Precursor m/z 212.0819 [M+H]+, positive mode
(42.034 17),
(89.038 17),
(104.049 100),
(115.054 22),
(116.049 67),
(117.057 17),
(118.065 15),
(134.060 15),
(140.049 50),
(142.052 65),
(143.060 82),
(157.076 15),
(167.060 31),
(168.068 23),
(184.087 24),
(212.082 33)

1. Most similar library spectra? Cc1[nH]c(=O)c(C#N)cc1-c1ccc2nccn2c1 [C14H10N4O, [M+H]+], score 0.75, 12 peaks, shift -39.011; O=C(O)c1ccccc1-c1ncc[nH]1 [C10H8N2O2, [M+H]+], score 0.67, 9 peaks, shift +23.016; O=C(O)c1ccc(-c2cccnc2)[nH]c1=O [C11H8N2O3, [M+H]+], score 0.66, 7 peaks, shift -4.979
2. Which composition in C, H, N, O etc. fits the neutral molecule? C12H9N3O
3. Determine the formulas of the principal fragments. 167.060 C11H7N2+; 143.060 C9H7N2+; 142.052 C9H6N2+
4. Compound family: Pyridines and derivatives / Bipyridines and oligopyridines
5. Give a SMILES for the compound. Cc1[nH]c(=O)c(C#N)cc1-c1ccncc1
6. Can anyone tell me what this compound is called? milrinone
7. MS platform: Orbitrap ID-X
8. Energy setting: 60% (normalized)
